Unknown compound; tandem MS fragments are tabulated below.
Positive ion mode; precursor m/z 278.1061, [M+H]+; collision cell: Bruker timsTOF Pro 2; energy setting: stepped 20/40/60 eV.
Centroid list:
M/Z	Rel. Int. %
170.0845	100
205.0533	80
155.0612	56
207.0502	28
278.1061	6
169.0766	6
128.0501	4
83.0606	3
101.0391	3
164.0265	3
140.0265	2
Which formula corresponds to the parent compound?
C14H16ClN3O
SMILES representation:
CCC(=O)NC(c1ccc(Cl)cc1)c1nccn1C
